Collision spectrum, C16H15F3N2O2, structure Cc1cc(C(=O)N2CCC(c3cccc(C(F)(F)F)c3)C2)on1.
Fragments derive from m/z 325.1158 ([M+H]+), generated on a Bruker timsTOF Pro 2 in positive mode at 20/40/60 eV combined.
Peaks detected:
high [over 30%]:
82.0287 [C4H4NO+]	325.1162 [C16H16F3N2O2+]
mid [5 to 30%]:
110.0240 [C5H4NO2+]	159.0462	164.0439	179.0670 [C11H9F2+]	199.0732 [C11H10F3+]	285.1027 [C16H14FN2O2+]	305.1096 [C16H15F2N2O2+]
low [up to 5%]:
109.0452 [C7H6F+]	115.0545 [C9H7+]	130.0779 [C10H10+]
Collision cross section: 173.8
